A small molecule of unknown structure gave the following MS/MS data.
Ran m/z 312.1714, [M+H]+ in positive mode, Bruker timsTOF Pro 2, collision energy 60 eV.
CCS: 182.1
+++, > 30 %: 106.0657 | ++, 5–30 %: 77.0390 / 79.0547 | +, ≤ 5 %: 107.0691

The [M+H]+ assignment implies a neutral mass of 312.1714 - 1.0073 = 311.1641 Da.
The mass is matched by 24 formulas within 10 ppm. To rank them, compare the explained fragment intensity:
C15H22FN3O3 -1.3 ppm, 100%
C18H21N3O2 +2.4 ppm, 100%
C16H26NO3P -2.9 ppm, 100%
C11H18FN9O +7.4 ppm, 100%
C15H25N3O2S -8.4 ppm, 100%
Parsimony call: C18H21N3O2 (+2.4 ppm, RDBE 10) beats C15H22FN3O3, which covers the fragments equally but needs more heteroatom kinds.
Fragment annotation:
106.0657 C7H8N+, loss of C11H14N2O2
79.0547 C6H7+, loss of C12H15N3O2
77.0390 C6H5+, loss of C12H17N3O2; phenyl
Putative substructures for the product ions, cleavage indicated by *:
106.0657 *c1[nH]ccc1C1CC1
79.0547 *c1ccc(*)cc1
77.0390 *c1ccc(*)cc1
Structure: CCNC(=O)c1ccc(CNC(=O)c2[nH]ccc2C2CC2)cc1 (C18H21N3O2).
